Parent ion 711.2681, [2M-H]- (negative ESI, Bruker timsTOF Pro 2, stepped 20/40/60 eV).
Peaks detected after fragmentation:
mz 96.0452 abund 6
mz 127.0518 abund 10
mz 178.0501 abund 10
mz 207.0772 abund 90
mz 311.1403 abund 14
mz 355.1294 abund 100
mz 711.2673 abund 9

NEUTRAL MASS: 356.1372
PRECURSOR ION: C38H39N4O10-
FRAGMENTS: 355.1294 C19H19N2O5-, 311.1403 C18H19N2O3-, 207.0772 C10H11N2O3-
FORMULA: C19H20N2O5
GROUPS: carboxylic acid, amide, lactam, benzene ring, furan
SMILES: O=C(O)c1ccc(CNC(=O)C2CC(=O)N(CCc3ccccc3)C2)o1
NAME: 5-({[5-oxo-1-(2-phenylethyl)pyrrolidin-3-yl]formamido}methyl)furan-2-carboxylic acid
